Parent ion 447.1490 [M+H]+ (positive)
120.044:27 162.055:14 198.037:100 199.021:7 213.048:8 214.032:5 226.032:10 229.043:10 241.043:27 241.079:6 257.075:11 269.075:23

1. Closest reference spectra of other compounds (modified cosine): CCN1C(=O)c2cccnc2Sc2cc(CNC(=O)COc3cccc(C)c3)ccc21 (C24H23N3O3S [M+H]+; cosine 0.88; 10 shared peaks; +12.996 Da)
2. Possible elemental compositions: C24H22N4O3S (+1.0 ppm), C12H25F2N8O4PS (-1.8 ppm), C14H25F6N2O5P (+2.7 ppm), C30H23O2P (-4.1 ppm); 137 CHNOPSFCl formulas within 5 ppm
3. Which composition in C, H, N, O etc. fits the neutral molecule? C24H22N4O3S
4. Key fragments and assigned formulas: 269.075 C15H13N2OS+; 257.075 C14H13N2OS+; 241.043 C13H9N2OS+; 229.043 C12H9N2OS+; 226.032 C13H8NOS+; 198.037 C12H8NS+; 162.055 C9H8NO2+; 120.044 C7H6NO+
5. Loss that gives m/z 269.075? C9H10N2O2
6. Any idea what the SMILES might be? CCN1C(=O)c2cccnc2Sc2cc(CNC(=O)c3ccc(NC(C)=O)cc3)ccc21
7. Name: 4-ACETAMIDO-N-[(6-ETHYL-5-OXO-5,6-DIHYDROPYRIDO[2,3-B][1,5]BENZOTHIAZEPIN-9-YL)METHYL]BENZAMIDE
8. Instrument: Orbitrap ID-X
9. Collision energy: NCE 60
